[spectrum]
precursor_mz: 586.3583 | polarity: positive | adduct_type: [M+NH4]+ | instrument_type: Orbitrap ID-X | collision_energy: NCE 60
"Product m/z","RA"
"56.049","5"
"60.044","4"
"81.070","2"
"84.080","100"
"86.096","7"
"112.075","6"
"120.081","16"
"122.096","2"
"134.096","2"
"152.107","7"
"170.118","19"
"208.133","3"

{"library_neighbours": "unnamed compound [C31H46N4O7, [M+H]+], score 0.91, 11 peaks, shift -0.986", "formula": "C31H44N4O6", "fragments": "120.081 C8H10N+; 86.096 C5H12N+; 84.080 C5H10N+", "diagnostic_ions": "120.081 = phenylalanine immonium, 86.096 = leucine/isoleucine immonium, 84.080 = tetrahydropyridinium (piperidine type)", "rdbe": "12", "class": "Organic acids and derivatives > Carboxylic acids and derivatives > Amino acids, peptides, and analogues", "smiles": "CC(C)CC1NC(=O)C(Cc2ccccc2)NC(=O)C(CCCCCC(=O)C2CO2)NC(=O)C2CCCCN2C1=O"}
